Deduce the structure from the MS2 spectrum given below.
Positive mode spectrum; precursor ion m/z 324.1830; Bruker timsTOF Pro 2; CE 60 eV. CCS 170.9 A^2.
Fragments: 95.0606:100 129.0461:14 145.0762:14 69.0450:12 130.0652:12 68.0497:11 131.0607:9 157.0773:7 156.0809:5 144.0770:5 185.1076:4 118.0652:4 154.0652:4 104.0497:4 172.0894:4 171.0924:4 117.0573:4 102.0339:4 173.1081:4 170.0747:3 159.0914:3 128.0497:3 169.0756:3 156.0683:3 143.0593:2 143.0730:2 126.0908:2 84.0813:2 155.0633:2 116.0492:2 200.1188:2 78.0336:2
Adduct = [M+H]+
Precursor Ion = C18H22N5O+
Formula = C18H21N5O
Rdbe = 11
Smiles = CC(C(=O)N1CCCN(c2ccccc2C#N)CC1)n1cccn1
Name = 2-{4-[2-(1H-pyrazol-1-yl)propanoyl]-1,4-diazepan-1-yl}benzonitrile
